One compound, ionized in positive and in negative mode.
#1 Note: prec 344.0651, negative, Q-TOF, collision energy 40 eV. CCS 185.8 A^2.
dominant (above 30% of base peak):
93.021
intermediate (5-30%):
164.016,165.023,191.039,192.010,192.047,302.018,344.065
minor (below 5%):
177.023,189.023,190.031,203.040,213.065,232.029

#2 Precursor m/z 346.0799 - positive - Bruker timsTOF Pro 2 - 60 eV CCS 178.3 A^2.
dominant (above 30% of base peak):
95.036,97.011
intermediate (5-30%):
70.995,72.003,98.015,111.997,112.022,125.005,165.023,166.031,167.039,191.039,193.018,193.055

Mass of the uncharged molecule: 345.0724 from 344.0651 as [M-H]-; 345.0726 from 346.0799 as [M+H]+.
FORMULA	C15H15N5OS2
FRAGMENTS	from the [M+H]+ precursor, 193.018 C7H5N4OS+, 167.039 C6H7N4S+, 125.005 C6H5OS+, 112.022 C5H6NS+, 97.011 C5H5S+
SMILES	C=CCN(Cc1cccs1)C(=O)c1sc(-c2nnc[nH]2)nc1C
